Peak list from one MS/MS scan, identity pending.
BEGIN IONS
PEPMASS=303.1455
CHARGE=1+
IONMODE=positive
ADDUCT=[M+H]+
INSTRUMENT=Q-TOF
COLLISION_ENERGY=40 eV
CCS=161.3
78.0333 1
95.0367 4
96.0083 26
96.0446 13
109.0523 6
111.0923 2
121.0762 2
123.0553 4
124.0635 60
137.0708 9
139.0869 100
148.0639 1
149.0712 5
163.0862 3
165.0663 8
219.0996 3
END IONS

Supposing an [M+H]+ ion, M works out to 303.1455 - 1.0073 = 302.1382 Da.
Even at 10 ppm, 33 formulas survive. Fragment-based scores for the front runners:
C15H18N4O3 +1.1 ppm, 100%
C12H19FN4O4 -2.7 ppm, 99%
C10H19ClN8O +3.9 ppm, 99%
C13H23N2O4P -4.4 ppm, 99%
C9H19N8O2P +4.5 ppm, 99%
Selected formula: C15H18N4O3 (error +1.1 ppm, RDBE 9).
Peak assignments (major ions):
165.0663 C8H9N2O2+, loss of C7H10N2O
163.0862 C9H11N2O+, loss of C6H8N2O2
149.0712 C8H9N2O+, loss of C7H10N2O2
139.0869 C7H11N2O+, loss of C8H8N2O2
137.0708 C7H9N2O+, loss of C8H10N2O2
124.0635 C6H8N2O+, loss of C9H11N2O2
123.0553 C6H7N2O+, loss of C9H12N2O2
96.0446 C5H6NO+, loss of C10H13N3O2
96.0083 C4H2NO2+, loss of C11H17N3O
Which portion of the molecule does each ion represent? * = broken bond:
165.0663 *C1CCN(C(=O)c2ccon2)C1
149.0712 *C(*)Oc1cccnc1N(C)C
139.0869 *Oc1cccnc1N(C)C
137.0708 *Oc1cccnc1N(C)C
Solution: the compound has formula C15H18N4O3 and SMILES CN(C)c1ncccc1OC1CCN(C(=O)c2ccon2)C1.
